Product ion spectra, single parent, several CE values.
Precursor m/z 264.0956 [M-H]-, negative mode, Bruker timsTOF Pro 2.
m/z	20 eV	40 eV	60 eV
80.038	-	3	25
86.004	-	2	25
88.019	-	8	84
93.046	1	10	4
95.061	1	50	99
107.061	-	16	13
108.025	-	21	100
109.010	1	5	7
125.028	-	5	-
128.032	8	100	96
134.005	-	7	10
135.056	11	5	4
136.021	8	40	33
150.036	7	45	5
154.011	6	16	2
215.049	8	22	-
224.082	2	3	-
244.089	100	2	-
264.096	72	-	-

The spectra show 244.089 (C13H11FN3O-) as the strongest signal at low energy, with 108.025 (C6H3FN-) taking its place at high energy.
1. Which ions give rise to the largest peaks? 244.089 C13H11FN3O-; 215.049 C11H6FN3O-; 154.011 C7H2F2NO-; 150.036 C8H5FNO-; 136.021 C7H3FNO-; 135.056 C7H7N2O-; 128.032 C6H4F2N-; 108.025 C6H3FN-
2. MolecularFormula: C13H13F2N3O
3. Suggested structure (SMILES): CCc1nccn1CC(=O)Nc1cc(F)ccc1F
